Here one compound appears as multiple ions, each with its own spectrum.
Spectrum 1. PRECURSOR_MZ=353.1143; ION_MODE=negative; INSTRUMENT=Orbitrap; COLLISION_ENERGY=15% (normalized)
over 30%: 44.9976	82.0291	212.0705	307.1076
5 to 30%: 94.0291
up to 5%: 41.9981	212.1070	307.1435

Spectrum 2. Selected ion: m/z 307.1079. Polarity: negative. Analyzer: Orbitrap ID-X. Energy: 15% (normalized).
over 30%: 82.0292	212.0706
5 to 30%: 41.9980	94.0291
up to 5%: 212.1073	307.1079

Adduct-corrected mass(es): 308.1161 from 353.1143 as [M+HCOO]-; 308.1152 from 307.1079 as [M-H]-.
Q: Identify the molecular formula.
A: C18H16N2O3
Q: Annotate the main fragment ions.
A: from the [M+HCOO]- precursor, 307.1076 C18H15N2O3-
Q: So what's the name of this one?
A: N-((5-methylisoxazol-4-yl)methyl)-4-phenoxybenzamide
Q: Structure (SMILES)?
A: Cc1oncc1CNC(=O)c1ccc(Oc2ccccc2)cc1
